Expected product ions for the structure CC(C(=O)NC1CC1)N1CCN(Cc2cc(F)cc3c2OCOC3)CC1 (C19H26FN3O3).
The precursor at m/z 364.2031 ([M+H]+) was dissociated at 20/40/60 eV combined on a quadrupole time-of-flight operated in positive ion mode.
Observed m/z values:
83.0295;0.027 "C5H4F+", 97.0766;0.145 "C5H9N2+", 109.0455;0.151 "C7H6F+", 111.0924;0.057 "C6H11N2+", 112.1000;0.399 "C6H12N2+", 113.1076;0.139 "C6H13N2+", 137.0406;0.222 "C8H6FO+", 249.1409;0.847 "C14H18FN2O+", 279.1514;0.153 "C15H20FN2O2+", 334.1938;0.946 "C18H25FN3O2+"
364.2036;1.000 "C19H27FN3O3+"
CCS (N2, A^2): 184.5
